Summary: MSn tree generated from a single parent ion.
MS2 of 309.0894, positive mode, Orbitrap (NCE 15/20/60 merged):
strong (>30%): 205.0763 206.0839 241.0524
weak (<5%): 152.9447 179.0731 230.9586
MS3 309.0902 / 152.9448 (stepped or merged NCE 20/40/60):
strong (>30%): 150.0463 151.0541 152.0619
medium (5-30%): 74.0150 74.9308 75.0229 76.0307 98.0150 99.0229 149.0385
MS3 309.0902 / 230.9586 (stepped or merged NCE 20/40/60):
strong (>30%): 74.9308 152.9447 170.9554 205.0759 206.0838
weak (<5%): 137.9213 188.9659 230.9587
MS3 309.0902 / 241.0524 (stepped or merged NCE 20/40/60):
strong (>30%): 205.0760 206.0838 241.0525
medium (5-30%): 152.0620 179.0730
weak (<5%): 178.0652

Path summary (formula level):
C17H14ClN4+, minus C3H4N2 gives C14H10ClN2+
1. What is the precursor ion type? [M+H]+
2. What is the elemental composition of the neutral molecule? C17H13ClN4
3. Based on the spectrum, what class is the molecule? Benzimidazoles
4. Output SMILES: Clc1cccc(C(c2ccc3nc[nH]c3c2)n2ccnc2)c1
5. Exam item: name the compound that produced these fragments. Liarozole
